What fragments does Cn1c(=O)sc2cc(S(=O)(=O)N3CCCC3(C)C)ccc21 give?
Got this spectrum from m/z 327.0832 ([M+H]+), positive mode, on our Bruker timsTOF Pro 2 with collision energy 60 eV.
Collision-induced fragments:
Ion m/z	int
77.039	10
80.050	7
81.070	2
83.086	5
84.081	7
92.049	3
94.995	14
97.010	9
109.011	67
122.989	2
124.022	14
134.008	3
136.021	100
137.018	2
152.017	30
164.016	19
180.009	3
180.014	8
Ion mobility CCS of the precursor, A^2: 173.1
